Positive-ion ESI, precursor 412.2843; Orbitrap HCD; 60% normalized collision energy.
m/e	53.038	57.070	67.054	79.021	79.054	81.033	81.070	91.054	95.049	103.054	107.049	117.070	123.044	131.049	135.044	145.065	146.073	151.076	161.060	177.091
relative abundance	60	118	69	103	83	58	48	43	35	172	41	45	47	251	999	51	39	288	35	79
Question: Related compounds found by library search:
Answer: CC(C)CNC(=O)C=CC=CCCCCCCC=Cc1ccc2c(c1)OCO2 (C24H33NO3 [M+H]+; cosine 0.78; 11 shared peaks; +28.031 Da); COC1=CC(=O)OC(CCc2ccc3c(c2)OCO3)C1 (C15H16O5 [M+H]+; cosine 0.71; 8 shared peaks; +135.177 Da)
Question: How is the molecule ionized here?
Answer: [M+H]+
Question: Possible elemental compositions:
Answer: C26H37NO3 (-0.8 ppm), C21H38ClN5O (+1.3 ppm), C19H37N7OS (-2.4 ppm), C19H43ClN3O2P (-2.7 ppm); 18 CHNOPSFCl formulas within 5 ppm
Question: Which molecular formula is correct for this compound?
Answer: C26H37NO3
Question: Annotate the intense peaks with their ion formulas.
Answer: 135.044 C8H7O2+; 131.049 C9H7O+; 103.054 C8H7+; 79.054 C6H7+; 57.070 C4H9+
Question: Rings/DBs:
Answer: 9
Question: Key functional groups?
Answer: amide, benzene ring, long alkyl chain
Question: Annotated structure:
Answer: CC(C)CNC(=O)C=CC=CCCCCCCCCC=Cc1ccc2c(c1)OCO2
Question: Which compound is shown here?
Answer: Brachystamide b
Question: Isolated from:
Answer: Piper retrofractum, Piper sarmentosum and others
